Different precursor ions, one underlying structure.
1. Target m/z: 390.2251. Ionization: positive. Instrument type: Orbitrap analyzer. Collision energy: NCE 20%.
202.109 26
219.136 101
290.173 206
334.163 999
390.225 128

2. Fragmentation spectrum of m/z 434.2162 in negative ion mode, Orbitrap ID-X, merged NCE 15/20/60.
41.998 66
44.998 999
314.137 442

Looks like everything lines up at 389.2178 from 390.2251 as [M+H]+, 389.2180 from 434.2162 as [M+HCOO]- neutral.
{"formula": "C18H27N7O3", "fragments": "from the [M+H]+ precursor, 334.163 C14H20N7O3+, 290.173 C13H20N7O+, 219.136 C10H15N6+", "smiles": "CC(NC(=O)OC(C)(C)C)C(=O)NCc1nnc2ccc(N3CCCC3)nn12"}
